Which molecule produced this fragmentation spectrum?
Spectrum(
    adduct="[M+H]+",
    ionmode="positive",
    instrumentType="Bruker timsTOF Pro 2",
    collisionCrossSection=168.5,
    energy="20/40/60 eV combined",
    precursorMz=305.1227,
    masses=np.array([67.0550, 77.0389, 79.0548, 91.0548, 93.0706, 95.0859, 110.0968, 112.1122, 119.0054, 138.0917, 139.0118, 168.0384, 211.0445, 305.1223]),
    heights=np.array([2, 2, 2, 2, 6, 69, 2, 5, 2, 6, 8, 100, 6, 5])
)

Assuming [M+H]+, what neutral mass results? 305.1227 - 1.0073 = 304.1154 Da.
Elemental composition C12H15F3N4O2 (+2.3 ppm, RDBE 6), picked from 41 formulas within 10 ppm.
Sub-formulas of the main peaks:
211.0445 C5H6F3N4O2+, loss of C7H10
168.0384 C4H5F3N3O+, loss of C8H11NO
139.0118 C3H2F3N2O+, loss of C9H14N2O
138.0917 C8H12NO+, loss of C4H4F3N3O
112.1122 C7H14N+, loss of C5H2F3N3O2
95.0859 C7H11+, loss of C5H5F3N4O2
Which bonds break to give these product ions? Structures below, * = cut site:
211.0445 *NC(=O)NCc1nc(C(F)(F)F)no1
168.0384 *NCc1nc(C(F)(F)F)no1
139.0118 *c1nc(C(F)(F)F)no1
138.0917 *C(=O)NC1CCC=CCC1
Verdict: O=C(NCc1nc(C(F)(F)F)no1)NC1CCC=CCC1 (formula C12H15F3N4O2).
